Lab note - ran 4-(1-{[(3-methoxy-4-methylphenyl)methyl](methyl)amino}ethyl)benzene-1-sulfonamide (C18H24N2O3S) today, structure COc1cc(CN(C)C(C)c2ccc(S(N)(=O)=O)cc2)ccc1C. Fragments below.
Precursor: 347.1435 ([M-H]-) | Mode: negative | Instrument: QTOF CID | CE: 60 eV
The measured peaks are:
[
79.982 : 2 H2NO2S-;
117.046 : 21;
118.066 : 65 C8H8N-;
119.051 : 3 C8H7O-;
132.082 : 2 C9H10N-;
133.077 : 20;
147.094 : 4;
155.004 : 4 C6H5NO2S-;
182.029 : 100 C8H8NO2S-;
197.039 : 7 C8H9N2O2S-
]
CCS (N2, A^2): 188.9
